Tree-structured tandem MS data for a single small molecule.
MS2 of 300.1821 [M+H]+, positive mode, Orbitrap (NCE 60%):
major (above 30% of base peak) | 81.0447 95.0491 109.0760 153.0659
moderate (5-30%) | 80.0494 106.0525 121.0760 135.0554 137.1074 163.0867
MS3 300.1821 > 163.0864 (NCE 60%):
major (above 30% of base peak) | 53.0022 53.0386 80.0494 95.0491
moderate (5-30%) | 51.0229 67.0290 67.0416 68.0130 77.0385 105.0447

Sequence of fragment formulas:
C16H22N5O+ -(C7H11N3)-> C9H11N2O+
Question: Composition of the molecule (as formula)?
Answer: C16H21N5O
Question: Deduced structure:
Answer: CCCc1nccnc1NC(=O)c1cc(C2CC2)nn1CC
